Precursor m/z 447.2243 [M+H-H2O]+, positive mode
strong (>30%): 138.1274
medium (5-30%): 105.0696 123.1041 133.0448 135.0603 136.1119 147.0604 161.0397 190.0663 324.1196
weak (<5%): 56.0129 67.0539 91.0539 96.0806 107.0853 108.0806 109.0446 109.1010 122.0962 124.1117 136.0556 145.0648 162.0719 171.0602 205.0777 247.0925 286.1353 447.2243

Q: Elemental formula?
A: C28H30F2N2O2
Q: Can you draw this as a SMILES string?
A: c1(C=C2CN(CC3=CC(C)(C)N(O)C3(C)C)CC(=Cc3ccc(F)cc3)C2=O)ccc(F)cc1
Q: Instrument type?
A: Orbitrap ID-X
Q: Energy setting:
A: NCE 20/30/60 merged
